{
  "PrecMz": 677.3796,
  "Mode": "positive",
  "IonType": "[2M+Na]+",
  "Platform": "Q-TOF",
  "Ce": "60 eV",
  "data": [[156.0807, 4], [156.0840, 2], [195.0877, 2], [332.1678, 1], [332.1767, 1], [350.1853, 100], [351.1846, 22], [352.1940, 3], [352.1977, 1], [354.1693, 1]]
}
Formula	C19H25N3O2
Smiles	CC(=O)NC(C(=O)NCCc1cccc2cccnc12)C(C)(C)C
Name	(2S)-2-acetamido-3,3-dimethyl-N-[2-(quinolin-8-yl)ethyl]butanamide
